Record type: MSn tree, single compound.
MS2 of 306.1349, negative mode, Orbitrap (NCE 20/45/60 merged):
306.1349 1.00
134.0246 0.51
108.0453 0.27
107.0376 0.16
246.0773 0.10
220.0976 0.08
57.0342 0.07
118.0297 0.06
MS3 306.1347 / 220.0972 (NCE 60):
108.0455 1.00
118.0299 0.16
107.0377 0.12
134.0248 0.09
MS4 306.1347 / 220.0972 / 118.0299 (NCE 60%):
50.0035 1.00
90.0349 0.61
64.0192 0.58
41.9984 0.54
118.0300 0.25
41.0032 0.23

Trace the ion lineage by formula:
C16H20NO5-, minus C4H6O2 gives C12H14NO3-, minus C5H10O2 gives C7H4NO-
- Identify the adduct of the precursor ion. [M-H]-
- what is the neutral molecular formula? C16H21NO5
- Elucidated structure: CCCOc1ccccc1NC(=O)C1CC(C)C(C(=O)O)O1
